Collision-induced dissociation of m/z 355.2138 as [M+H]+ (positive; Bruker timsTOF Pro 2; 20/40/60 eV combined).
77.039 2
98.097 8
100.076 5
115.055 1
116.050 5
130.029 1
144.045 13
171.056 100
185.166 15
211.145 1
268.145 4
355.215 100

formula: C20H26N4O2
neutral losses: C4H9NO (morpholine) to 268.145
diagnostic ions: 100.076 = methylene-morpholinium
smiles: O=C(c1c[nH]nc1-c1ccccc1)N1CCCC(CN2CCOCC2)C1
